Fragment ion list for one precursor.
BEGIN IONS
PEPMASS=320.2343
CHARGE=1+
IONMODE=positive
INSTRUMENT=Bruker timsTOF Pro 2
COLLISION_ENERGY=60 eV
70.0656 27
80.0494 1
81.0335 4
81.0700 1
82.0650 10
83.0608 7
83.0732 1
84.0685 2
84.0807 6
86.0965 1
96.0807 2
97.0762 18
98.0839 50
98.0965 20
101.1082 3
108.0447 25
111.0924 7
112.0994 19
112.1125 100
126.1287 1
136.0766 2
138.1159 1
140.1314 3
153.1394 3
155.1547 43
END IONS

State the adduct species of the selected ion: [M+H]+
Assigned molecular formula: C18H29N3O2
What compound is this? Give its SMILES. CCOc1ccc(NC(=O)C(C(C)C)N2CCN(C)CC2)cc1
